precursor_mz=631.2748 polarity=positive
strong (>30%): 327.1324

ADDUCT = [2M+Na]+
FORMULA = C16H20N2O4
FRAGMENTS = 327.1324 C16H20N2NaO4+
INSTRUMENT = Bruker timsTOF Pro 2
COLLISION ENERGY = 20/40/60 eV combined
CCS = 242.5
